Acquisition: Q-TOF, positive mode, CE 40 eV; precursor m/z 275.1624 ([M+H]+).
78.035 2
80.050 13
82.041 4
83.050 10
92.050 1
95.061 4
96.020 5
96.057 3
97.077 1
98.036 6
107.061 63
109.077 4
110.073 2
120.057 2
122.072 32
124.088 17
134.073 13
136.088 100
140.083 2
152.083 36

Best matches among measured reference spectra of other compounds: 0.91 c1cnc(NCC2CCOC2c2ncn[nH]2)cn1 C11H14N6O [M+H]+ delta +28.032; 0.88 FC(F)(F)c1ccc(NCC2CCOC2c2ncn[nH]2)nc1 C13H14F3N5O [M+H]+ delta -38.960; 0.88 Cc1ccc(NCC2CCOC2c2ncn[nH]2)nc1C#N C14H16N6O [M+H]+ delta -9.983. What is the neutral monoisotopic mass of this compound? 274.1542. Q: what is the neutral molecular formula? C13H18N6O. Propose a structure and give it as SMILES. Cc1cnc(C)c(NCC2CCOC2c2ncn[nH]2)n1.
